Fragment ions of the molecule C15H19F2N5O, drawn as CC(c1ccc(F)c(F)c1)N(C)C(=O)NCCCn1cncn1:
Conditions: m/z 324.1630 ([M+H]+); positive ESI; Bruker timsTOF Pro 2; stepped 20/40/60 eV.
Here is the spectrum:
70.0405 (I=3) "C2H4N3+"
75.0232 (I=3) "C6H3+"
87.0555 (I=4) "C3H7N2O+"
91.0546 (I=5) "C7H7+"
101.0390 (I=26) "C8H5+"
110.0716 (I=16) "C5H8N3+"
115.0357 (I=5) "C6H5F2+"
115.0870 (I=100) "C5H11N2O+"
121.0453 (I=13) "C8H6F+"
127.0984 (I=4) "C5H11N4+"
139.0362 (I=2) "C8H5F2+"
141.0516 (I=82) "C8H7F2+"
153.0778 (I=34) "C6H9N4O+"
184.1199 (I=21) "C7H14N5O+"
255.1311 (I=32) "C13H17F2N2O+"
324.1635 (I=3) "C15H20F2N5O+"
Collision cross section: 173.8
